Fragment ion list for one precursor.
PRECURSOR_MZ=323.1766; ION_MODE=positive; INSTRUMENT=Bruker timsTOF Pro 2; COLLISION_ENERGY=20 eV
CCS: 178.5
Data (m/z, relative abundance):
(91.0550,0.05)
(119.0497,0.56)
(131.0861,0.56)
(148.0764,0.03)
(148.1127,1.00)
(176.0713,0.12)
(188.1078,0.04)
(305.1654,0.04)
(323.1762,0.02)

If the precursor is [M+H]+, then M = 323.1766 - 1.0073 = 322.1693 Da.
At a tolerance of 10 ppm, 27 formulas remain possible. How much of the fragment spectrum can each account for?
C17H23FN2O3 +0.2 ppm, 99%
C20H22N2O2 +3.7 ppm, 100%
C17H26N2O2S -6.8 ppm, 99%
The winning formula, C20H22N2O2, shows a +3.7 ppm deviation and RDBE 11.
Assign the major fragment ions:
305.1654 C20H21N2O+, loss of water (H2O)
188.1078 C12H14NO+, loss of C8H9NO
176.0713 C10H10NO2+, loss of C10H13N
148.1127 C10H14N+, loss of C10H9NO2
131.0861 C10H11+, loss of C10H12N2O2
119.0497 C8H7O+, loss of C12H16N2O
91.0550 C7H7+, loss of C13H16N2O2; benzyl/tropylium
Matched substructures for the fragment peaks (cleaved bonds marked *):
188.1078 *CC(=O)N1CC(Cc2ccccc2)C1
176.0713 *C(=O)CNC(=O)c1ccccc1C
148.1127 *N1CC(Cc2ccccc2)C1
131.0861 *CC(C*)Cc1ccccc1
Solution: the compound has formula C20H22N2O2 and SMILES c1(CC2CN(C(=O)CNC(=O)c3ccccc3C)C2)ccccc1.
